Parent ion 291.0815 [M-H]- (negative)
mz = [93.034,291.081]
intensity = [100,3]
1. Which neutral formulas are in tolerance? C14H16N2O3S (+2.1 ppm), C12H21O4PS (-3.6 ppm), C19H13FO2 (-4.0 ppm), C17H12F4 (+4.3 ppm), C9H16F4N2O2S (+6.6 ppm); 46 CHNOPSFCl formulas within 10 ppm
2. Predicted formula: C14H16N2O3S
3. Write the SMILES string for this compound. CC(CNS(=O)(=O)c1cccnc1)Oc1ccccc1
4. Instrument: Bruker timsTOF Pro 2
5. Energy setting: 20/40/60 eV combined
